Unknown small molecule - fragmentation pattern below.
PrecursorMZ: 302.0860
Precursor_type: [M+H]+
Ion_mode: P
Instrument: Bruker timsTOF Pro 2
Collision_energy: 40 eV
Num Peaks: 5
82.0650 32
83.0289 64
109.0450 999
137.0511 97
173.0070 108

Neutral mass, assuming [M+H]+: 302.0860 - 1.0073 = 301.0787 Da.
Mass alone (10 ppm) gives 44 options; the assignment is C13H16FNO4S, error +1.1 ppm, RDBE 6.
Peak-by-peak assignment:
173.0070 C7H6FO2S+, loss of C6H11NO2
137.0511 C4H11NO2S+, loss of C9H6FO2
109.0450 C7H6F+, loss of C6H11NO4S; fluorobenzyl
82.0650 C5H8N+, loss of C8H9FO4S
Fragment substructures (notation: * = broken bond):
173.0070 *S(=O)(=O)c1ccc(F)c(C)c1
109.0450 *c1ccc(F)c(C)c1
82.0650 *N1CCC(*)(C)C1
Annotated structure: 1-(4-fluoro-3-methylbenzenesulfonyl)-3-methylpyrrolidine-3-carboxylic acid (C13H16FNO4S), C1CN(S(=O)(=O)c2ccc(F)c(C)c2)CC1(C)C(=O)O
